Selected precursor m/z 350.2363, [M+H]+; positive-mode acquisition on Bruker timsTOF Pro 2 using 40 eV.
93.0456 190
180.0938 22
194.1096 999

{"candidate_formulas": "C17H35NO4S (+1.0 ppm), C17H33ClFN3O (-1.7 ppm), C18H28FN5O (+3.5 ppm); 15 CHNOPSFCl formulas within 10 ppm", "formula": "C18H28FN5O", "groups": "amide, tertiary amine, piperidine, pyrrolidine, pyrimidine", "smiles": "N1(C(=O)CN(C)CC2CC(F)CN2Cc2cncnc2)CCCCC1"}
